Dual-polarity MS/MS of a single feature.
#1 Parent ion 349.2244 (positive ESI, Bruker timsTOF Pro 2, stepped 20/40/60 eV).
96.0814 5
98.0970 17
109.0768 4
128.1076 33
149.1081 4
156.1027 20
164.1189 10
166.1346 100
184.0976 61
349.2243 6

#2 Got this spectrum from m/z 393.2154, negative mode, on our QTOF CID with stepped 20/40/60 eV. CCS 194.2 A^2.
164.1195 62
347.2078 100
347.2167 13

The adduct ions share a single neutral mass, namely 348.2171 from 349.2244 as [M+H]+; 348.2172 from 393.2154 as [M+HCOO]-.
1. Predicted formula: C18H28N4O3
2. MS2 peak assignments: from the [M+H]+ precursor, 184.0976 C9H14NO3+, 166.1346 C9H16N3+, 156.1027 C8H14NO2+, 128.1076 C7H14NO+, 98.0970 C6H12N+
3. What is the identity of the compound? 3-methoxy-1-{2-[4-(3-methyl-1H-pyrazol-5-yl)piperidin-1-yl]-2-oxoethyl}azepan-2-one
4. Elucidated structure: COC1CCCCN(CC(=O)N2CCC(c3cc(C)n[nH]3)CC2)C1=O
